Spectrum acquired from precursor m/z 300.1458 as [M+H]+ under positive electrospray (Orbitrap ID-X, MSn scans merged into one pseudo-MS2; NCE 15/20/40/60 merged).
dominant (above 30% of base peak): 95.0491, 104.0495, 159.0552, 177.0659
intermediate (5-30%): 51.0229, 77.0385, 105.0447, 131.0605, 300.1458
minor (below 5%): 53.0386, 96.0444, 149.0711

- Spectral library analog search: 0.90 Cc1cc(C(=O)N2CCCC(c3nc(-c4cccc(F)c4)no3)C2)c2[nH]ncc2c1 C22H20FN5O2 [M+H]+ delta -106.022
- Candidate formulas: C15H17N5O2 (+1.0 ppm), C10H20F3N5S (-2.1 ppm), C15H25NOS2 (+2.6 ppm); 11 CHNOPSFCl formulas within 5 ppm
- Which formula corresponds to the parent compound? C15H17N5O2
- What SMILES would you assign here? CCc1noc(CN(C)C(=O)c2cc(C)cc3cn[nH]c23)n1
